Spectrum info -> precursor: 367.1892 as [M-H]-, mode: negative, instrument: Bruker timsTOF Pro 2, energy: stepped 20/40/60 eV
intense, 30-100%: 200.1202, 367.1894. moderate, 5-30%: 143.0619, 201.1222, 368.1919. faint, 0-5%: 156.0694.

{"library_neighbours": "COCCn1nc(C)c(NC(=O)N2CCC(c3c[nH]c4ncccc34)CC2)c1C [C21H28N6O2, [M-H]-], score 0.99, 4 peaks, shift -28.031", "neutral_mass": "368.1961", "formula": "C19H24N6O2", "fragments": "200.1202 C12H14N3-, 156.0694 C10H8N2-, 143.0619 C9H7N2-", "smiles": "COCCn1cc(NC(=O)N2CCC(c3c[nH]c4ncccc34)CC2)cn1"}
